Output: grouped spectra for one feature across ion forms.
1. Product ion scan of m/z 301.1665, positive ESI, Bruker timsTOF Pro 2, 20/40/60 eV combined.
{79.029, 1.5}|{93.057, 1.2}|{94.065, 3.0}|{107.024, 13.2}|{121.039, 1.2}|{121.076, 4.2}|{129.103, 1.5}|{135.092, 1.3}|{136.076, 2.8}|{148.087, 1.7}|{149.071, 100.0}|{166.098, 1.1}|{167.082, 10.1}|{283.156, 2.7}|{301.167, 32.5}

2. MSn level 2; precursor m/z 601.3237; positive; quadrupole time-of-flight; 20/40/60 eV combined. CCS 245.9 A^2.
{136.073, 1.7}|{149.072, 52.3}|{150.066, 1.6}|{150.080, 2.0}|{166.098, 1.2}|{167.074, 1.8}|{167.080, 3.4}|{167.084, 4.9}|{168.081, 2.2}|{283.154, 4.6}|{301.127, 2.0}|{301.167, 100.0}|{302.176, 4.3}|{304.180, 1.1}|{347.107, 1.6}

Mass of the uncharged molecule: 300.1592 from 301.1665 as [M+H]+, 300.1582 from 601.3237 as [2M+H]+.
1. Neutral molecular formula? C16H20N4O2
2. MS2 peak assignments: from the [M+H]+ precursor, 149.071 C8H9N2O+, 121.076 C7H9N2+, 107.024 C5H3N2O+
3. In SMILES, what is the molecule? c1(CC(CO)NC(=O)c2cn3c(n2)CCCC3)cccnc1
